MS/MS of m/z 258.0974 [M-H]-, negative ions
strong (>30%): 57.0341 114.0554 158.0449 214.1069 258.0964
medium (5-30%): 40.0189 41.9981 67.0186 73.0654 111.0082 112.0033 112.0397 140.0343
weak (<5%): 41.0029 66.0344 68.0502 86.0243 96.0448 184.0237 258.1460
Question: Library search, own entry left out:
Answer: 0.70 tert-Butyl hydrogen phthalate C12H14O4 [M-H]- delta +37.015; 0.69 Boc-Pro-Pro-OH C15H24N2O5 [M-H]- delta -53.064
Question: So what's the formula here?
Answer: C11H17NO6
Question: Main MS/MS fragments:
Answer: 214.1069 C10H16NO4-; 158.0449 C6H8NO4-; 140.0343 C6H6NO3-; 114.0554 C5H8NO2-; 111.0082 C5H3O3-; 73.0654 C4H9O-; 57.0341 C3H5O-; 41.9981 CNO-
Question: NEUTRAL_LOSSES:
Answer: CO2 (carbon dioxide) to 214.1069, C5H8O2 (a Boc group, as isobutene + CO2) to 158.0449
Question: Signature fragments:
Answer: 41.9981 = cyanate
Question: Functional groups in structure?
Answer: carboxylic acid; carbamate; pyrrolidine
Question: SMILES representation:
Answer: CC(C)(C)OC(=O)N1CCC(C(=O)O)C1C(=O)O
Question: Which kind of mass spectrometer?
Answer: Orbitrap ID-X, MSn scans merged into one pseudo-MS2
Question: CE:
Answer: merged NCE 20/30/40/60
